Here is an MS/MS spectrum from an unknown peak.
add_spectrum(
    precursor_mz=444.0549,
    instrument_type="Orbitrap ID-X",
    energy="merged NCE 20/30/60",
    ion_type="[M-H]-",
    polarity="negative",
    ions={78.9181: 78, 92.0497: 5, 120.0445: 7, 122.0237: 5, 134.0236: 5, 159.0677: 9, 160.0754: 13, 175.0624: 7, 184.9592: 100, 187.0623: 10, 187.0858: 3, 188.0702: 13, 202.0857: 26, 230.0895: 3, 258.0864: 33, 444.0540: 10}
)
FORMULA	C20H20BrN3O4
SMILES	Cc1cc(Br)ccc1OCC(=O)NNC(=O)c1ccc(NC(=O)C2CC2)cc1
NAME	N-[4-({2-[(4-bromo-2-methylphenoxy)acetyl]hydrazino}carbonyl)phenyl]cyclopropanecarboxamide
